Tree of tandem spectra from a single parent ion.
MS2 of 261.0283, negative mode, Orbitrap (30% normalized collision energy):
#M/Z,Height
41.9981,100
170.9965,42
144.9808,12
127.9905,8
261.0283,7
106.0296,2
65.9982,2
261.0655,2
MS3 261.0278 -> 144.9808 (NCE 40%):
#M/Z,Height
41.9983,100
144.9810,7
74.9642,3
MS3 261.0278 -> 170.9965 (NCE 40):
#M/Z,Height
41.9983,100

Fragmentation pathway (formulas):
C9H10ClN2O5- -(C5H8O3)-> C4H2ClN2O2-
C9H10ClN2O5- -(C3H6O3)-> C6H4ClN2O2-
Adduct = [M-H]-
Formula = C9H11ClN2O5
Smiles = O=c1[nH]c(=O)n(C2CC(O)C(CO)O2)cc1Cl
Name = 5-Chloro-2'-deoxyuridine
